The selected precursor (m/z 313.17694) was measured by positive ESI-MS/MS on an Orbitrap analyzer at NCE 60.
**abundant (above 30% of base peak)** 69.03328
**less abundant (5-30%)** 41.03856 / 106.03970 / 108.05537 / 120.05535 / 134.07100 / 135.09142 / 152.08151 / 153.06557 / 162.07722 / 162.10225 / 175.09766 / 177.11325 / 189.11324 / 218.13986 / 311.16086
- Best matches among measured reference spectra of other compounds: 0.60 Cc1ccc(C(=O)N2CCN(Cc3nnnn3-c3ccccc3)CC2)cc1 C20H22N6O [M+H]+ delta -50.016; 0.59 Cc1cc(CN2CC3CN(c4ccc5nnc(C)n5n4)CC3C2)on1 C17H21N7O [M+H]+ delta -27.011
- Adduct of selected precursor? [M+H]+
- State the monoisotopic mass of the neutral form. 312.1699
- Which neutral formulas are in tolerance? C16H20N6O (-0.6 ppm), C18H23F3O (-1.4 ppm), C21H22F2 (+2.3 ppm), C15H24N2O5 (+3.7 ppm), C13H26F2N2O2S (+4.4 ppm); 15 CHNOPSFCl formulas within 5 ppm
- Formula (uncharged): C16H20N6O
- What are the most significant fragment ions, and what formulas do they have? 162.10225 C9H12N3+; 152.08151 C7H10N3O+; 134.07100 C7H8N3+; 120.05535 C6H6N3+; 108.05537 C5H6N3+; 106.03970 C5H4N3+; 69.03328 C4H5O+; 41.03856 C3H5+
- Translate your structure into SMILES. O=C(Nc1cnn(-c2ncncc2N2CCCCC2)c1)C1CC1
- Any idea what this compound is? N-{1-[5-(PIPERIDIN-1-YL)PYRIMIDIN-4-YL]-1H-PYRAZOL-4-YL}CYCLOPROPANECARBOXAMIDE
